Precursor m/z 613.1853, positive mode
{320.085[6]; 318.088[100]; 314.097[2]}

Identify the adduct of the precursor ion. [2M+Na]+
Neutral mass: 295.0975
State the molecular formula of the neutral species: C15H18ClNO3
Instrument: Bruker timsTOF Pro 2
Energy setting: 20 eV
CCS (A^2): 286.6
